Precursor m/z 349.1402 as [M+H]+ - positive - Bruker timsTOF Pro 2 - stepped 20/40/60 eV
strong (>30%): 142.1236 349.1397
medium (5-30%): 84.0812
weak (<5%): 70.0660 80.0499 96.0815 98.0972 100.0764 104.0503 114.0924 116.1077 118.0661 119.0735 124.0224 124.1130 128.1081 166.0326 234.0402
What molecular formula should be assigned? C15H22F2N2O3S. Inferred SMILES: CC1CN(CCNc2ccccc2S(=O)(=O)C(F)F)CC(C)O1.
